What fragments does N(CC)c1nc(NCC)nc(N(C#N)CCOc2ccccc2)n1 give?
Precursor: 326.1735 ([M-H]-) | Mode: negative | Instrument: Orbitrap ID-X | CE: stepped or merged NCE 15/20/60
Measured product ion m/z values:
> 30 %: m/z 93.0340 232.1316 66.0092
5–30 %: m/z 326.1747
